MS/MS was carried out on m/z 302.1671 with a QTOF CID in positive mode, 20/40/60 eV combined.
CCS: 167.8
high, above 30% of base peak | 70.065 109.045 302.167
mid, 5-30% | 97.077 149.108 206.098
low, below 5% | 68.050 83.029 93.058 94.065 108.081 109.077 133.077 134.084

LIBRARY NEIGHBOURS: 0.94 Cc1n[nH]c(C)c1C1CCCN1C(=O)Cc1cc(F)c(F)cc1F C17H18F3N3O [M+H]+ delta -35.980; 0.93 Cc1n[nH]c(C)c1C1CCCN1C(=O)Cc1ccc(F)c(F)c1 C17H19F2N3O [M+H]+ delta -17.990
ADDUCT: [M+H]+
CANDIDATE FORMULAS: C17H20FN3O (+2.6 ppm), C15H25FNO2P (-2.9 ppm), C17H23N3S (-4.8 ppm); 20 CHNOPSFCl formulas within 10 ppm
FORMULA: C17H20FN3O
FRAGMENTS: 206.098 C12H13FNO+, 149.108 C9H13N2+, 109.045 C7H6F+, 97.077 C5H9N2+, 94.065 C6H8N+, 93.058 C6H7N+, 70.065 C4H8N+
DIAGNOSTIC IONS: 109.045 = fluorobenzyl, 70.065 = pyrrolinium (proline/pyrrolidine immonium)
SMILES: Cc1n[nH]c(C)c1C1CCCN1C(=O)Cc1cccc(F)c1
NAME: 1-[2-(3,5-dimethyl-1H-pyrazol-4-yl)pyrrolidin-1-yl]-2-(3-fluorophenyl)ethan-1-one
